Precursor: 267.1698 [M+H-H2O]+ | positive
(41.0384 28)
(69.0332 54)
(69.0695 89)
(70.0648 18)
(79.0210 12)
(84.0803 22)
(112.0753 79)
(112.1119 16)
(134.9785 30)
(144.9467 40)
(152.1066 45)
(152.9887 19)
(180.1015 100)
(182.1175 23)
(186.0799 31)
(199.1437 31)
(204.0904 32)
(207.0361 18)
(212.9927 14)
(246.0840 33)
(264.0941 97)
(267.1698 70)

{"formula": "C14H24N2O4", "diagnostic_ions": "84.0803 = tetrahydropyridinium (piperidine type)", "rdbe": "4", "smiles": "C1C(C(=O)NCC(C)(O)CO)CCCN1C(=O)C1CC1", "instrument": "Orbitrap ID-X", "collision_energy": "NCE 30%"}
